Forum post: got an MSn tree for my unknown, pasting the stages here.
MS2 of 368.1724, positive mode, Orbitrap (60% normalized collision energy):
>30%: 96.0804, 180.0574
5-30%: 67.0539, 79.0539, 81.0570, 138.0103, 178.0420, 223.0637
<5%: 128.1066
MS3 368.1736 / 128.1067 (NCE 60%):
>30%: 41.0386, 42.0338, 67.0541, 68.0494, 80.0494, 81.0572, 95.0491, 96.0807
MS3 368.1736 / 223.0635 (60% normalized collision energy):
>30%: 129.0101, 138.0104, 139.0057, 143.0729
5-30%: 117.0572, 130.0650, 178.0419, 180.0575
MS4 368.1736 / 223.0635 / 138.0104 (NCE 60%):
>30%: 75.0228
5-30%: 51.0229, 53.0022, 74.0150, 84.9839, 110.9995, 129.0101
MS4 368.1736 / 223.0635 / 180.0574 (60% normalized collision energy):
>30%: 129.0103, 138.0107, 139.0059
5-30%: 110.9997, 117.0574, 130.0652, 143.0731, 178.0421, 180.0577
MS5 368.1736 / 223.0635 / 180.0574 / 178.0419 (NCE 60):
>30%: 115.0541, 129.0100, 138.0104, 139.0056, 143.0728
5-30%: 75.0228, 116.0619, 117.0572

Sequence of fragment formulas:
C18H27ClN3O3+, minus C11H13ClN2O2 gives C7H14NO+
C18H27ClN3O3+, minus C7H15NO2 gives C11H12ClN2O+, minus C4H7NO gives C7H5ClN+
C18H27ClN3O3+, minus C7H15NO2 gives C11H12ClN2O+, minus CHNO gives C10H11ClN+, minus H2 gives C10H9ClN+
1. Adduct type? [M+H]+
2. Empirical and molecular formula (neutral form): C18H26ClN3O3
3. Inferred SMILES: COCC1(O)CCN(C(=O)NC2CCN(c3cccc(Cl)c3)C2)CC1
4. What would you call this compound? N-[1-(3-chlorophenyl)pyrrolidin-3-yl]-4-hydroxy-4-(methoxymethyl)piperidine-1-carboxamide
